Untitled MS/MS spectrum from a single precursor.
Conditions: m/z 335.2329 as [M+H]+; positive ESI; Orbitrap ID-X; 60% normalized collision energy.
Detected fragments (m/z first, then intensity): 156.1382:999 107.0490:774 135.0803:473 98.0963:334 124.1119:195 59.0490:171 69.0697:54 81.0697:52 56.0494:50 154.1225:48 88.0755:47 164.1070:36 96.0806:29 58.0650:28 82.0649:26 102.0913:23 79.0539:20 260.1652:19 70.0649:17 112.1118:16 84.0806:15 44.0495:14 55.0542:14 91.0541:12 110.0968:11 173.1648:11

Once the [M+H]+ adduct is accounted for, M = 335.2329 - 1.0073 = 334.2256 Da.
Tolerance 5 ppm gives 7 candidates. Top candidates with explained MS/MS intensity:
C19H30N2O3 -0.1 ppm, 99%
C12H30N8OS -2.1 ppm, 63%
C14H31ClN6O +2.5 ppm, 62%
C13H31N6O2P +3.0 ppm, 63%
C16H31FN2O4 -3.5 ppm, 62%
Result: C19H30N2O3 explains the most MS/MS signal at -0.1 ppm, RDBE 6.
Explaining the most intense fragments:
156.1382 C9H18NO+, loss of C10H13NO2
135.0803 C9H11O+, loss of C10H20N2O2
124.1119 C8H14N+, loss of C11H17NO3
107.0490 C7H7O+, loss of C12H24N2O2; hydroxybenzyl
98.0963 C6H12N+, loss of C13H19NO3
69.0697 C5H9+, loss of C14H22N2O3
59.0490 C3H7O+, loss of C16H24N2O2
Assign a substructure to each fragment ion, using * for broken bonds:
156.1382 *CC1CCN(CCOC)CC1
135.0803 *Cc1ccc(OCC)cc1
124.1119 *CCN1CCC(C*)CC1
59.0490 *CCOC
Compound: CCOc1ccc(CC(=O)NCC2CCN(CCOC)CC2)cc1; Formula: C19H30N2O3
